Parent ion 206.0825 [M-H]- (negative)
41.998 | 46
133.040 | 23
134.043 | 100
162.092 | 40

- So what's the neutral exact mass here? 207.0895
- Formula: C11H13NO3
- Elemental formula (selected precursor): C11H12NO3-
- Are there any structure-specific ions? 41.998 = cyanate
- Top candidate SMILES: CC(C)NC(=O)c1ccc(C(=O)O)cc1
- What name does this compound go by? N-Isopropylterephthalamic acid
- Which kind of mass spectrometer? Orbitrap ID-X
- CE: NCE 60%
